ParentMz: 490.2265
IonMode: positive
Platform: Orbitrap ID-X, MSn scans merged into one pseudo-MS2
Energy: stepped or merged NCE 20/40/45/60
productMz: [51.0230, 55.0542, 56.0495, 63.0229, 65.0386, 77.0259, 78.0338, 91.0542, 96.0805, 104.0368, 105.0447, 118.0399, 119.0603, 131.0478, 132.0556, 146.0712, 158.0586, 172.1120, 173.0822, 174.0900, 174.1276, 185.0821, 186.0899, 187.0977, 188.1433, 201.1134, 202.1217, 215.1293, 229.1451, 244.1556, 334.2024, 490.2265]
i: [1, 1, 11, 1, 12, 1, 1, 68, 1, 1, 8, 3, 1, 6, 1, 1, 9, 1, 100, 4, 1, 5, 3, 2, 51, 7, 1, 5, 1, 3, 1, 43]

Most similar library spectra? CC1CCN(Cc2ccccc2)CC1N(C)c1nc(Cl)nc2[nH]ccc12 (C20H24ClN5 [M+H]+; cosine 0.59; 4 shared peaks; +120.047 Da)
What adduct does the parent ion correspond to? [M+H]+
Determine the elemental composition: C27H31N5O2S
What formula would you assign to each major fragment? 188.1433 C13H18N+; 173.0822 C9H9N4+; 91.0542 C7H7+; 65.0386 C5H5+; 56.0495 C3H6N+
Characteristic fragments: 91.0542 = benzyl/tropylium
Structure, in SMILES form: Cc1ccc(S(=O)(=O)n2ccc3c(N(C)C4CN(Cc5ccccc5)CCC4C)ncnc32)cc1
